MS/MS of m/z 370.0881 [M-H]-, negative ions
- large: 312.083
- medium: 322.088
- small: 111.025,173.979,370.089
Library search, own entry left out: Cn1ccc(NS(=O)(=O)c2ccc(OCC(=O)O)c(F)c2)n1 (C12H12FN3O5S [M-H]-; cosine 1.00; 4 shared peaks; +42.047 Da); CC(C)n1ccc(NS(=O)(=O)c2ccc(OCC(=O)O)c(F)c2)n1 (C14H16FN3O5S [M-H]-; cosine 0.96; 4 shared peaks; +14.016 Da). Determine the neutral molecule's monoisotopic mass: 371.0951. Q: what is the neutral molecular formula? C15H18FN3O5S. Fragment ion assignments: 312.083 C13H15FN3O3S-. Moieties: carboxylic acid, sulfonamide, benzene ring, pyrazole, aryl fluoride. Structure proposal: Cc1cc(NS(=O)(=O)c2ccc(OCC(=O)O)c(F)c2)nn1C(C)C. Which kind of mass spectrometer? Bruker timsTOF Pro 2. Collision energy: 20 eV. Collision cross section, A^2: 173.2.
